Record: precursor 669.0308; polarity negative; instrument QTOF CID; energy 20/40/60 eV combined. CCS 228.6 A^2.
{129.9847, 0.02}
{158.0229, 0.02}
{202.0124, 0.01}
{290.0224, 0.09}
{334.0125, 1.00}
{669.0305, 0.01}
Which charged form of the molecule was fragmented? [2M-H]-
Determine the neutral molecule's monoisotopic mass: 335.0188
Which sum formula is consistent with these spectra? C11H8F3N3O4S
